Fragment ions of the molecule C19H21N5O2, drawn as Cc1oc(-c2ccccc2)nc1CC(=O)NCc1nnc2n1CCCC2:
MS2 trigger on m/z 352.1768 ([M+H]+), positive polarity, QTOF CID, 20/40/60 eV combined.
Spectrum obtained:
Major: 124.0877	136.0878	153.1144	352.1774. Moderate: 104.0502	105.0342	172.0764	200.0712. Minor: 77.0389	82.0653	97.0292	179.0932.
CCS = 185.3
